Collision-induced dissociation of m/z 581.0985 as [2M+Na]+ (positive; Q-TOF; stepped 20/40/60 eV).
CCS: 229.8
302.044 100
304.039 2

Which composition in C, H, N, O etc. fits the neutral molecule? C11H12F3NO2S
